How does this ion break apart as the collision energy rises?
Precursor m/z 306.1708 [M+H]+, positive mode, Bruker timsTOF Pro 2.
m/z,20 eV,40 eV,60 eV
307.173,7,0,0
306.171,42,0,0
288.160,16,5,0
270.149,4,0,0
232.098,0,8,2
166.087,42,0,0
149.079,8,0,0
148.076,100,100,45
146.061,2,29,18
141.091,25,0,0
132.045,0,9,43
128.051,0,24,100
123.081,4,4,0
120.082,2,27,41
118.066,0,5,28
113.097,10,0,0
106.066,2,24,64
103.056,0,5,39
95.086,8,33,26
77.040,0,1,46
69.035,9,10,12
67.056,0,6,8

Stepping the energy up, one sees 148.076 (C9H10NO+) lose its lead to 128.051 (C9H6N+).
fragments: 288.160 C17H22NO3+; 166.087 C9H12NO2+; 148.076 C9H10NO+; 146.061 C9H8NO+; 141.091 C8H13O2+; 132.045 C8H6NO+; 128.051 C9H6N+; 120.082 C8H10N+
formula: C17H23NO4
smiles: CC(C)C1OCCC1C(=O)Nc1cccc(CCC(=O)O)c1
name: 3-{3-[2-(propan-2-yl)oxolane-3-amido]phenyl}propanoic acid
